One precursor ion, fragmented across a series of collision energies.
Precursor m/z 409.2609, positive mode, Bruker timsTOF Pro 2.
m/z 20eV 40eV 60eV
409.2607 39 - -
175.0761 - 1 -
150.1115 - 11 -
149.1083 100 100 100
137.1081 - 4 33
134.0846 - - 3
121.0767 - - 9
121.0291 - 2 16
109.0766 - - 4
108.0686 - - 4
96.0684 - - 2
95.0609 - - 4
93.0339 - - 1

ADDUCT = [M+H]+
FRAGMENTS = 149.1083 C9H13N2+, 137.1081 C8H13N2+, 121.0291 C7H5O2+
FORMULA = C24H32N4O2
SMILES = Cc1nc2n(c1CN1CCN(C(=O)c3ccc(OCC4CC4)cc3)CC1)CCCC2
